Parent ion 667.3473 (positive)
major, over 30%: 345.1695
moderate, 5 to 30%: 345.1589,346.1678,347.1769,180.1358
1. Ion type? [2M+Na]+
2. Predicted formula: C19H22N4O
3. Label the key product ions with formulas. 345.1695 C19H22N4NaO+
4. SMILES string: n1c(C)cc(C)n1CC(C)CNC(=O)c1ccc2ccccc2n1
5. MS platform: Bruker timsTOF Pro 2
6. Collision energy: 60 eV
7. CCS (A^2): 258.7
